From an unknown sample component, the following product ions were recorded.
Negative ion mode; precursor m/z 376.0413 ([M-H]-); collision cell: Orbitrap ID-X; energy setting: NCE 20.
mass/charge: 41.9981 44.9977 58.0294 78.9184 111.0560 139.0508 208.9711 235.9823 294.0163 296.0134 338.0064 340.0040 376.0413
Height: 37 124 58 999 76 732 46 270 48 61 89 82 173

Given [M-H]-, one obtains M = 376.0413 + 1.0073 = 377.0486 Da.
The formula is C15H16BrN5O2 (-0.4 ppm, RDBE 10).
Peak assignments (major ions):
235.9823 C9H7BrN3-, loss of C6H8N2O2
139.0508 C6H7N2O2-, loss of C9H8BrN3
111.0560 C5H7N2O-, loss of C10H8BrN3O
78.9184 Br-, loss of C15H15N5O2; bromide
58.0294 C2H4NO-, loss of C13H11BrN4O
41.9981 CNO-, loss of C14H15BrN4O; cyanate
Parts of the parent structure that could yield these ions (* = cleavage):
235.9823 *Nc1cnn(-c2ccccc2Br)c1
139.0508 *C(=O)NC1CCN(C)C1=O
111.0560 *NC1CCN(C)C1=O
58.0294 *C(=O)N(*)C
Pretty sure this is CN1CCC(NC(=O)Nc2cnn(-c3ccccc3Br)c2)C1=O - formula checks out as C15H16BrN5O2.
